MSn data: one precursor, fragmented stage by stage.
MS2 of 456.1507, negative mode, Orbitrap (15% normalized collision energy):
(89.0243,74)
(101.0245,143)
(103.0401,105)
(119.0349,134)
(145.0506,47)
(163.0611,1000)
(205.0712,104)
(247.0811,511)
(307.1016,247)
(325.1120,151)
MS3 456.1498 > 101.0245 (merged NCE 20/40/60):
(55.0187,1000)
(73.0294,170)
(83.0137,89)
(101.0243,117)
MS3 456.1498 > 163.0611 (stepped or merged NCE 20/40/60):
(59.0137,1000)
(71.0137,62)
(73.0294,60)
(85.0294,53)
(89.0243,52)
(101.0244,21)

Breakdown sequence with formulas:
C20H26NO11- -(C16H21NO8)-> C4H5O3-
C20H26NO11- -(C14H15NO6)-> C6H11O5-
Adduct: [M-H]-
Formula: C20H27NO11
Class: Organooxygen compounds / Carbohydrates and carbohydrate conjugates
Smiles: CC1OC(OC2C(OC(C#N)c3ccc(O)cc3)OC(CO)C(O)C2O)C(O)C(O)C1O
